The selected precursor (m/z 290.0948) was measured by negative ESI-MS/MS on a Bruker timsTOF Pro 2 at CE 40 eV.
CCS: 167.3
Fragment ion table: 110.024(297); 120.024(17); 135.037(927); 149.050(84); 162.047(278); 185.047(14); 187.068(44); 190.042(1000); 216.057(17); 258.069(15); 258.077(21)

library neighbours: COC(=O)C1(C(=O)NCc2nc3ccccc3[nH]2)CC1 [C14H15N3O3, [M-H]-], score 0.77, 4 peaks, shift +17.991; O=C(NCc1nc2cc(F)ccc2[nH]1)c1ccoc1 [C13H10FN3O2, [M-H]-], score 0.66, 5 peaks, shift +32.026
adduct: [M-H]-
neutral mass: 291.1019
candidate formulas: C14H14FN3O3 (+0.5 ppm), C13H19ClFNO3 (-5.7 ppm), C7H19FN3O6P (+8.7 ppm); 37 CHNOPSFCl formulas within 10 ppm
formula: C14H14FN3O3
fragments: 190.042 C9H5FN3O-; 162.047 C8H5FN3-; 149.050 C8H6FN2-; 135.037 C7H4FN2-; 110.024 C5H4NO2-
groups: ester; amide; methoxy; benzene ring; imidazole; aryl fluoride
smiles: C1CC1(C(=O)NCc1nc2cc(F)ccc2[nH]1)C(=O)OC
